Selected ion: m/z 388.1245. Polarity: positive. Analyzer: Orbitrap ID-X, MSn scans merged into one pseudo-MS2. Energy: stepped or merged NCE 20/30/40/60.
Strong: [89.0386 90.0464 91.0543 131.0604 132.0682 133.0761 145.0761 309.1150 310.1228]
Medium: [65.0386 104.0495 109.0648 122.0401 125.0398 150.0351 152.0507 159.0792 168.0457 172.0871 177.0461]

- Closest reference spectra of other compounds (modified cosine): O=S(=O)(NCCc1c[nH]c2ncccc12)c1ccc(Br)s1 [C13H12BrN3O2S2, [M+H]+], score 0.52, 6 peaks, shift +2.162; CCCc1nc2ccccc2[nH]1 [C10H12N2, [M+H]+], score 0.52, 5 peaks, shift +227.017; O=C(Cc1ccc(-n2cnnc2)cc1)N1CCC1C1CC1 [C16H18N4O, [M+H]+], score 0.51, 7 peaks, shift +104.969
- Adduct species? [M+H]+
- Top-ranked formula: C18H18FN5O2S
- What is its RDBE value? 12
- Connectivity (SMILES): COc1cc(F)ccc1-c1ncnc(Nc2cccc(CS(C)(=N)=O)c2)n1
- Name: Atuveciclib
